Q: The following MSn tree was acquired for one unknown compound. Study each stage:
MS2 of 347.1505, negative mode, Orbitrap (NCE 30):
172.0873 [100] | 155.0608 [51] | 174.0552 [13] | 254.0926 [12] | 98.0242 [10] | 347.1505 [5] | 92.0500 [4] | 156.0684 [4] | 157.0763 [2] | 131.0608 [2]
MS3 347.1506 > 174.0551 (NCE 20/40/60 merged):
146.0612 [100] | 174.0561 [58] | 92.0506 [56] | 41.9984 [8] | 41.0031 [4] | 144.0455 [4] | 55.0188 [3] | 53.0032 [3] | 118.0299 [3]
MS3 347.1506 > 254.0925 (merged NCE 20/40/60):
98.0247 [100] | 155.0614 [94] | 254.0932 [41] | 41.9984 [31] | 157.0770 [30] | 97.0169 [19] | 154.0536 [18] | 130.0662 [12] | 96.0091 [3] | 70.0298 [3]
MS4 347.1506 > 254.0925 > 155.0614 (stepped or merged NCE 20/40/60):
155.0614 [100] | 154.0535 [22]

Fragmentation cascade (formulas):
C20H19N4O2- -(C10H11N3)-> C10H8NO2-
C20H19N4O2- -(C6H7N)-> C14H12N3O2- -(C4H5NO2)-> C10H7N2-
{"adduct": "[M-H]-", "formula": "C20H20N4O2", "smiles": "Cc1[nH]c2ccccc2c1C=NNC(=O)CCC(=O)Nc1ccccc1"}
